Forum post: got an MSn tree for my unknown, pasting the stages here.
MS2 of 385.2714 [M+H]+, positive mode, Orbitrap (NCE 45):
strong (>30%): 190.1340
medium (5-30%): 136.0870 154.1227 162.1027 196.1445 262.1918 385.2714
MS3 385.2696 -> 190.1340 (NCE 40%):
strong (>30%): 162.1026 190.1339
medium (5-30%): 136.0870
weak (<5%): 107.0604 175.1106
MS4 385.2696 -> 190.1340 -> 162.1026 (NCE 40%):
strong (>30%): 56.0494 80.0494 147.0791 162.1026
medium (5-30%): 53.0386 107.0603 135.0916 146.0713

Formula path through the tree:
C21H33N6O+ -(C10H17N3O)-> C11H16N3+ -(C2H4)-> C9H12N3+
- Which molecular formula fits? C21H32N6O
- Deduced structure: CCc1cc(N2CCCC(Nc3cc(COC)nc(C(C)(C)C)n3)C2)ncn1
- Identify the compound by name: 2-tert-butyl-N-[1-(6-ethylpyrimidin-4-yl)piperidin-3-yl]-6-(methoxymethyl)pyrimidin-4-amine
